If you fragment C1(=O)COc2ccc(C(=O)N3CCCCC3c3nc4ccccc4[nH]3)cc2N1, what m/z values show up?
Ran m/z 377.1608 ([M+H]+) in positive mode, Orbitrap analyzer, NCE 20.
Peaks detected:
No.,Ion m/z,RA
1,84.081,267
2,119.060,22
3,176.034,378
4,259.107,21
5,294.087,46
6,308.103,25
7,377.160,999
